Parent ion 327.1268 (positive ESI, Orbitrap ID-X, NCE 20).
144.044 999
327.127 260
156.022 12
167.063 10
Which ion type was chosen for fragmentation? [M+H]+. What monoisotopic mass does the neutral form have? 326.1201. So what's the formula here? C17H18N4OS. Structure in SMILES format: O=C(NC1CCN(c2nccs2)CC1)c1ccc2cc[nH]c2c1.
